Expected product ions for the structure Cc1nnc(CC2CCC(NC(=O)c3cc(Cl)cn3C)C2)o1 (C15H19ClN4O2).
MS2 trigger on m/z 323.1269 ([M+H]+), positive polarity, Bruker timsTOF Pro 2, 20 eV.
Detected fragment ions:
142.007 (100)
208.110 (48)
323.127 (32)
165.104 (14)
198.046 (3)
Ion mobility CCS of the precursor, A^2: 169.9
